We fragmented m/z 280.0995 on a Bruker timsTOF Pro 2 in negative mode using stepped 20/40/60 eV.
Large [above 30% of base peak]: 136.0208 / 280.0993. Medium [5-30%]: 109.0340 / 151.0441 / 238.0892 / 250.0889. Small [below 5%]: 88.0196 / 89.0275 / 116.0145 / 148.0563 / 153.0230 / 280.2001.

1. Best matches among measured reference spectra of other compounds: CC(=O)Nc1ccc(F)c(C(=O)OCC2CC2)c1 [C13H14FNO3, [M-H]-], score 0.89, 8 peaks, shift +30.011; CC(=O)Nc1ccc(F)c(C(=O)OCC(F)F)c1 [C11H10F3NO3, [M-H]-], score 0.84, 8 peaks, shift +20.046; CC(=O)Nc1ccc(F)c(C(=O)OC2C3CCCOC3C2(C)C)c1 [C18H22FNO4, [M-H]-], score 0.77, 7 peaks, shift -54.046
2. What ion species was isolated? [M-H]-
3. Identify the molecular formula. C14H16FNO4
4. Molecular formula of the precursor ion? C14H15FNO4-
5. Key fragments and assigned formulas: 151.0441 C8H6FNO-; 136.0208 C7H3FNO-; 109.0340 C6H4FN-
6. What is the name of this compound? (3-methyloxetan-3-yl)methyl 5-acetamido-2-fluorobenzoate
7. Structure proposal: CC(=O)Nc1ccc(F)c(C(=O)OCC2(C)COC2)c1
